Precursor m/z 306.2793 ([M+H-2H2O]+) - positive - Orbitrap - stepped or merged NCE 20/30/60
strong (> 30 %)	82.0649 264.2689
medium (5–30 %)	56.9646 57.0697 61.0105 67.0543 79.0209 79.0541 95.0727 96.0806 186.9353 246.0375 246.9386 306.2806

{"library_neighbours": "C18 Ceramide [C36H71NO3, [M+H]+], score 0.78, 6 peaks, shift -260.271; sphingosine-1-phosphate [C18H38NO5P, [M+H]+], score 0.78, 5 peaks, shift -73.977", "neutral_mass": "341.2930", "candidate_formulas": "C20H39NO3 (+0.5 ppm)", "formula": "C20H39NO3", "neutral_losses": "C2H2O (ketene) to 264.2689", "rdbe": "2", "smiles": "C(CC=CC(O)C(CO)NC(C)=O)CCCCCCCCCCC", "name": "N-acetylsphingosine"}
